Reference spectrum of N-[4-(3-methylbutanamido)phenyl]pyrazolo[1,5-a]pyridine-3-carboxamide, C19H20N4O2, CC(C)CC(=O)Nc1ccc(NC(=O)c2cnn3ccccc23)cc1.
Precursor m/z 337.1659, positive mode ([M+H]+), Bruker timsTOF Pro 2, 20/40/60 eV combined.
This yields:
MZ: 90.035; rel: 7; ion: C6H4N+
MZ: 117.045; rel: 10; ion: C7H5N2+
MZ: 119.061; rel: 5; ion: C7H7N2+
MZ: 145.040; rel: 100; ion: C8H5N2O+
MZ: 337.166; rel: 60; ion: C19H21N4O2+
